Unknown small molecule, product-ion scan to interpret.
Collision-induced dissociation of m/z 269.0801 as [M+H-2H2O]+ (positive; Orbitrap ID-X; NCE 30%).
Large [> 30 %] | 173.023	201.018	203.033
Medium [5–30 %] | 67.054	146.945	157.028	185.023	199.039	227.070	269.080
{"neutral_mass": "304.0947", "precursor_ion": "C16H13O4+", "fragments": "203.033 C11H7O4+; 201.018 C11H5O4+; 173.023 C10H5O3+; 157.028 C10H5O2+; 67.054 C5H7+", "formula": "C16H16O6", "rdbe": "9", "class": "Coumarins and derivatives / Furanocoumarins", "np_class": "Shikimates and Phenylpropanoids / Coumarins", "groups": "alcohol, benzene ring, furan", "smiles": "CC(C)(O)C(O)COc1c2occc2cc2ccc(=O)oc12", "name": "Heraclenol", "reported_from": "Skimmia laureola, Rhadinothamnus rudis and others"}
